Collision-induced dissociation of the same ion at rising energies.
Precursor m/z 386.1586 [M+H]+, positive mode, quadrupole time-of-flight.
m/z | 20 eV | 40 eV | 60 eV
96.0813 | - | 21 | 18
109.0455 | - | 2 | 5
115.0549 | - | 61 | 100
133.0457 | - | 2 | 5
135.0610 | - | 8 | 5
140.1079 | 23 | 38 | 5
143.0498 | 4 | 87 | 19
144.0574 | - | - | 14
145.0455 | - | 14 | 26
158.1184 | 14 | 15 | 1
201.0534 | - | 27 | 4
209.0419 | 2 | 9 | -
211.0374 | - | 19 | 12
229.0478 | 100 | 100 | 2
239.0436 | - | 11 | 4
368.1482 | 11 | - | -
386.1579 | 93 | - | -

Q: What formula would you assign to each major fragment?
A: 368.1482 C19H21F3NO3+; 229.0478 C11H8F3O2+; 211.0374 C11H6F3O+; 201.0534 C10H8F3O+; 158.1184 C8H16NO2+; 145.0455 C7H7F2O+; 144.0574 C10H8O+; 140.1079 C8H14NO+
Q: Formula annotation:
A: C19H22F3NO4
Q: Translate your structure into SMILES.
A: O=C(O)CCC1CCCN(C(=O)C2CC2c2ccccc2OC(F)(F)F)C1
